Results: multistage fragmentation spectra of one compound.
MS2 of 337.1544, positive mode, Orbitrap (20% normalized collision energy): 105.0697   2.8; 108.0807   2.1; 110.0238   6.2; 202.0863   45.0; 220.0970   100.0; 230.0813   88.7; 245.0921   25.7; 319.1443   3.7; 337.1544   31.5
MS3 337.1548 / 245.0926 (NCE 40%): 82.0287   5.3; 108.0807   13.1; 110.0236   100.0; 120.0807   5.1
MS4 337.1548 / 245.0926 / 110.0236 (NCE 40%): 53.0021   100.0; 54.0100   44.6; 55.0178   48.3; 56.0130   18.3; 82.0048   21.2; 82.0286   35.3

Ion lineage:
C20H21N2O3+, minus C7H8 gives C13H13N2O3+, minus C8H9NO gives C5H4NO2+
adduct	[M+H]+
formula	C20H20N2O3
smiles	Cc1cccc(NC(=O)CN2C(=O)C3C4C=CC(C5CC45)C3C2=O)c1
name	2-(1,3-dioxooctahydro-4,6-ethenocyclopropa[f]isoindol-2(1H)-yl)-N-(3-methylphenyl)acetamide
